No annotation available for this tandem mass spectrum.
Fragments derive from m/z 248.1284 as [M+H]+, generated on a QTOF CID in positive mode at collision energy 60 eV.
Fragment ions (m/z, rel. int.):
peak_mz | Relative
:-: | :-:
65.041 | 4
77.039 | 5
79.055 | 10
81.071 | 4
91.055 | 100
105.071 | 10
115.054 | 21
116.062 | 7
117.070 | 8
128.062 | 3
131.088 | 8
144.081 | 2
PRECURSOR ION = C14H18NO3+
DIAGNOSTIC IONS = 91.055 = benzyl/tropylium, 77.039 = phenyl
FORMULA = C14H17NO3
SMILES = O=C(O)C(=O)N1CCC(Cc2ccccc2)CC1
